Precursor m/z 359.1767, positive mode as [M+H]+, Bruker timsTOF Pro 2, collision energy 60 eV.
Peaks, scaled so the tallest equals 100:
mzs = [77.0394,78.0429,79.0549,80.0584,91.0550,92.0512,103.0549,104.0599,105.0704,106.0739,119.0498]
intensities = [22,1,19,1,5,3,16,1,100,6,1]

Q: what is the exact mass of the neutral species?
358.1681
Which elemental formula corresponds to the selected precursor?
C23H23N2O2+
Q: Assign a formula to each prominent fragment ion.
105.0704 C8H9+, 79.0549 C6H7+, 77.0394 C6H5+
Propose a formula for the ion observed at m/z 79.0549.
C6H7+
To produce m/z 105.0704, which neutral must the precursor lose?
C15H14N2O2
Which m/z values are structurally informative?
91.0550 = benzyl/tropylium; 77.0394 = phenyl
Based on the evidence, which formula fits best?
C23H22N2O2
How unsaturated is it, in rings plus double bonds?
14
Functional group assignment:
amide, benzene ring, pyridine
Which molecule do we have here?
N-[(2-methylphenyl)methyl]-N-[(pyridin-2-yl)methyl]-2,3-dihydro-1-benzofuran-2-carboxamide
Which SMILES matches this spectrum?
Cc1ccccc1CN(Cc1ccccn1)C(=O)C1Cc2ccccc2O1
